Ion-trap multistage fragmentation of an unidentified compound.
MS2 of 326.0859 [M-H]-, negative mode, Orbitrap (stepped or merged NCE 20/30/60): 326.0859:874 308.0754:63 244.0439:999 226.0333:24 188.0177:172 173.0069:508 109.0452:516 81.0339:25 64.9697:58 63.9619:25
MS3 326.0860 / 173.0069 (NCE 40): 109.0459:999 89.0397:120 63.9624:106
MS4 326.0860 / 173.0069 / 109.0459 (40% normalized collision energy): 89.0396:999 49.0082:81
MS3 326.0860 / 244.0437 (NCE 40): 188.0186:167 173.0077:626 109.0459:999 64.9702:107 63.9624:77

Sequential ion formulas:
C15H17FNO4S-, minus C2H7FO2 gives C13H10NO2S-
FORMULA	C15H18FNO4S
SMILES	Cc1cc(F)ccc1S(=O)(=O)NCC(C)(O)Cc1ccco1
